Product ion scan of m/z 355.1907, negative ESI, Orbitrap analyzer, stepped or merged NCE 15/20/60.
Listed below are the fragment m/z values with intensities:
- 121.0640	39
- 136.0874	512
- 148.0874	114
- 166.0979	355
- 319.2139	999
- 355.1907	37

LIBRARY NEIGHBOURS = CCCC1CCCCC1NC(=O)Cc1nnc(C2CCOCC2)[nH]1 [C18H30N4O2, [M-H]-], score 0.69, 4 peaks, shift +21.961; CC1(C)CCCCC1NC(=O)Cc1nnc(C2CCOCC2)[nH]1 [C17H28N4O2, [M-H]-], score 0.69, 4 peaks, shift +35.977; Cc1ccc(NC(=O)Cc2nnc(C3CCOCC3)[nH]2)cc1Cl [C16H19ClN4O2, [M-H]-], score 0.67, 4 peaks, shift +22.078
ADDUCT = [M+Cl]-
CANDIDATE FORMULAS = C17H28N4O2 (+0.2 ppm), C10H28N10S (-1.9 ppm), C12H29ClN8 (+2.9 ppm); 7 CHNOPSFCl formulas within 5 ppm
FORMULA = C17H28N4O2
FRAGMENTS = 319.2139 C17H27N4O2-; 166.0979 C8H12N3O-; 148.0874 C8H10N3-; 136.0874 C7H10N3-; 121.0640 C6H7N3-
SMILES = C1CCC(CCCNC(=O)Cc2nc(C3CCOCC3)n[nH]2)C1
